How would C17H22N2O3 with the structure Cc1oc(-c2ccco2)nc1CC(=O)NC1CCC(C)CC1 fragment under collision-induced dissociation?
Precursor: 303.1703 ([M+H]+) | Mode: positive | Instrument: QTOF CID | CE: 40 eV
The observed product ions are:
strong (>30%): 162.0559 [C9H8NO2+]
medium (5-30%): 190.0506 [C10H8NO3+] 94.0295 [C5H4NO+] 95.0135 97.1021 [C7H13+] 189.0665 [C10H9N2O2+]
weak (<5%): 69.0340 [C4H5O+] 207.0772 [C10H11N2O3+]
Collision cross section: 178.7
